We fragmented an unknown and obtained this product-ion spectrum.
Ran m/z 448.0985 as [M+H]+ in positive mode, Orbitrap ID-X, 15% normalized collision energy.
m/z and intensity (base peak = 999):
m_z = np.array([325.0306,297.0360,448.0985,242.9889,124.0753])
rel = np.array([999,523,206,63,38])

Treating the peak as [M+H]+ leaves a neutral of 448.0985 - 1.0073 = 447.0912 Da.
Even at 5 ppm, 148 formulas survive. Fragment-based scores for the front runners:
C12H18Cl2F3N9O2 -0.1 ppm, 100%
C21H14FN7O2S -0.3 ppm, 100%
C19H17N3O10 -0.4 ppm, 100%
C15H13F4N7O5 -0.5 ppm, 100%
C20H21N3O5S2 -2.3 ppm, 100%
Fragment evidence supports C20H21N3O5S2 and C19H17N3O10 equally; accepted formula C20H21N3O5S2 at -2.3 ppm with RDBE 12.
Subformula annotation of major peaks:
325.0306 C13H13N2O4S2+, loss of C7H9NO
297.0360 C12H13N2O3S2+, loss of C8H9NO2
242.9889 C8H7N2O3S2+, loss of C12H15NO2
124.0753 C7H10NO+, loss of C13H12N2O4S2
Which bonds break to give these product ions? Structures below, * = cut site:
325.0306 *C(=O)C1CCN(S(=O)(=O)c2ccc3[nH]c(=O)sc3c2)CC1
297.0360 *C1CCN(S(=O)(=O)c2ccc3[nH]c(=O)sc3c2)CC1
124.0753 *Nc1cccc(OC)c1
Everything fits N-(3-methoxyphenyl)-1-[(2-oxo-2,3-dihydro-1,3-benzothiazol-6-yl)sulfonyl]piperidine-4-carboxamide, C20H21N3O5S2, SMILES COc1cccc(NC(=O)C2CCN(S(=O)(=O)c3ccc4[nH]c(=O)sc4c3)CC2)c1.
